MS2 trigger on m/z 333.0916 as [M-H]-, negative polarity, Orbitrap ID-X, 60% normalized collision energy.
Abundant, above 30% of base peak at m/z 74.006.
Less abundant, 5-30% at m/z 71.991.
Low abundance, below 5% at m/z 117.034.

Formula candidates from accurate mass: C16H18N2O4S (+0.4 ppm), C19H15ClN4 (+1.1 ppm), C13H25ClF2OS2 (-4.4 ppm); 46 CHNOPSFCl formulas within 5 ppm. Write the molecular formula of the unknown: C16H18N2O4S. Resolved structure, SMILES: CC1(C)SC2C(NC(=O)Cc3ccccc3)C(=O)N2C1C(=O)O. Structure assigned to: penicillin g. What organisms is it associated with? Penicillium chrysogenum, Penicillium rubrum.
